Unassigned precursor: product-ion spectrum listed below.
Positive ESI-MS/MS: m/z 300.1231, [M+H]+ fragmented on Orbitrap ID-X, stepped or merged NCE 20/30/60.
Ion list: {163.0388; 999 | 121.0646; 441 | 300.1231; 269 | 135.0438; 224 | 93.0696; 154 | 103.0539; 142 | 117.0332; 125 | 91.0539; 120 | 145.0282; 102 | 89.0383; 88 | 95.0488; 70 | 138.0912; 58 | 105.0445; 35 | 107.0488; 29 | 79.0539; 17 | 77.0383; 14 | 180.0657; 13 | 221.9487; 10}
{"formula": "C17H17NO4", "name": "n-trans-caffeoyltyramine", "smiles": "O=C(C=Cc1ccc(O)c(O)c1)NCCc1ccc(O)cc1", "reported_from": "Lycium chinense, Limoniastrum guyonianum, Ceratostigma willmottianum, Annona montana, among others"}
